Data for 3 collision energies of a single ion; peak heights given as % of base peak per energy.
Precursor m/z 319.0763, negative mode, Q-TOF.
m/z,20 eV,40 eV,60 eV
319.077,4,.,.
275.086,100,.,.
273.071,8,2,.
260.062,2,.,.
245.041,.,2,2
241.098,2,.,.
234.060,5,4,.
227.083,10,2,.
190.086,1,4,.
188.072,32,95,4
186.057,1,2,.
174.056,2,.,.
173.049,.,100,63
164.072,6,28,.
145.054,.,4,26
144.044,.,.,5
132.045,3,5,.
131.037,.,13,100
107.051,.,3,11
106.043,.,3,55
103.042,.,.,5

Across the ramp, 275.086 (C14H15N2O2S-) is the base peak at the low end and 131.037 (C8H5NO-) at the high end.
adduct	[M-H]-
formula	C15H16N2O4S
name	2-{2-[(3-methoxy-4-methylphenyl)formamido]ethyl}-1,3-thiazole-4-carboxylic acid
smiles	COc1cc(C(=O)NCCc2nc(C(=O)O)cs2)ccc1C
